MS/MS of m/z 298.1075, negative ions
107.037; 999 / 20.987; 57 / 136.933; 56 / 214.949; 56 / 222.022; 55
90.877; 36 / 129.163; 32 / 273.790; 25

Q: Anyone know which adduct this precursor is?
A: [M-H]-
Q: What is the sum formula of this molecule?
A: C17H17NO4
Q: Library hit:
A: 2-methoxy-4-(3-phenylpropanamido)benzoic acid
Q: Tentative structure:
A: c1ccccc1CCC(=O)Nc1ccc(C(=O)O)c(OC)c1
Q: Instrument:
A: Bruker timsTOF Pro 2
Q: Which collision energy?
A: 60 eV
Q: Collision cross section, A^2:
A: 193.3
